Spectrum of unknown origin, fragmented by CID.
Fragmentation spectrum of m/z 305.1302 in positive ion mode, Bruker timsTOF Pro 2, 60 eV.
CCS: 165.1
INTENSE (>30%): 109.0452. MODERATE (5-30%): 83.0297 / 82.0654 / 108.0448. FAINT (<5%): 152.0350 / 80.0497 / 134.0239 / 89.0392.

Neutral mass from [M+H]+: 305.1302 - 1.0073 = 304.1229 Da.
Formula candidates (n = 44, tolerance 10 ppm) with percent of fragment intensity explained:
C9H17FN8OS -0.3 ppm, 100%
C16H17FN2O3 +2.0 ppm, 100%
C9H14F2N8O2 +7.1 ppm, 100%
Fragment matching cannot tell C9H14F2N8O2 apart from C16H17FN2O3; the correct formula is C16H17FN2O3 (+2.0 ppm, RDBE 9).
Working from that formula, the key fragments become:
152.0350 C7H6NO3+, loss of C9H12FN
134.0239 C7H4NO2+, loss of C9H14FNO
109.0452 C7H6F+, loss of C9H12N2O3; fluorobenzyl
108.0448 C6H6NO+, loss of C10H12FNO2
82.0654 C5H8N+, loss of C11H10FNO3
80.0497 C5H6N+, loss of C11H12FNO3
Explained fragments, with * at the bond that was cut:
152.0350 *OC(=O)c1cc(C(*)=O)cn1C
134.0239 *C(=O)c1cc(C(*)=O)n(C)c1
109.0452 *Cc1ccc(F)cc1
82.0654 *c1cc(*)n(C)c1
Formula C16H17FN2O3 - structure Cn1cc(C(N)=O)cc1C(=O)OCCCc1ccc(F)cc1.
